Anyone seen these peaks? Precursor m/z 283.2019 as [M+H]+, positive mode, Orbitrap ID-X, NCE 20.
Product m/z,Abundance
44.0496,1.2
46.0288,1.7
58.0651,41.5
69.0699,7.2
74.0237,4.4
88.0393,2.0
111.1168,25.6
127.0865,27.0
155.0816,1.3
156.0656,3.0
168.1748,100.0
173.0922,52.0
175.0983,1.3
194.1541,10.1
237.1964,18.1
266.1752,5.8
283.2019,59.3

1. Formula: C15H26N2O3
2. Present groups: carboxylic acid; amide; primary amine
3. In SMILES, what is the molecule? CCC1CCC(N(C(=O)CC(N)C(=O)O)C2CC2)CC1
